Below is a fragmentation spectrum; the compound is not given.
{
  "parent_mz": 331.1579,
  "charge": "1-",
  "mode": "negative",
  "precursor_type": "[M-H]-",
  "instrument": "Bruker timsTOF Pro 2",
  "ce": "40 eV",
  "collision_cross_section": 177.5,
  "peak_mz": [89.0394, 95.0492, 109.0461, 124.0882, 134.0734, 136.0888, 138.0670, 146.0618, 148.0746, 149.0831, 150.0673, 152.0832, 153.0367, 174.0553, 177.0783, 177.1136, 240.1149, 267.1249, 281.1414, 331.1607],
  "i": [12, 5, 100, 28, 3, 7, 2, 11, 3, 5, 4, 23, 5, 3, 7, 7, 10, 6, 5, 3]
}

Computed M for [M-H]-: 331.1579 + 1.0073 = 332.1652
Formula: C17H21FN4O2, +1.0 ppm, RDBE 9 (one of 41 candidates at 10 ppm).
Top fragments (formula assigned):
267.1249 C15H15N4O-, loss of C2H5FO
177.1136 C9H13N4-, loss of C8H7FO2
177.0783 C8H9N4O-, loss of C9H11FO
152.0832 C7H10N3O-, loss of C10H10FNO
124.0882 C6H10N3-, loss of C11H10FNO2
109.0461 C7H6F-, loss of C10H14N4O2
89.0394 C7H5-, loss of C10H15FN4O2
Product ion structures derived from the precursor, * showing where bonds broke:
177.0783 *CCc1n[nH]c(C2CN(*)CCO2)n1
124.0882 *C(*)c1nc(CCC)n[nH]1
109.0461 *c1cc(C)ccc1F
89.0394 *c1ccc(C)cc1*
ID: CCCc1n[nH]c(C2CN(C(=O)c3cc(C)ccc3F)CCO2)n1  FORMULA: C17H21FN4O2
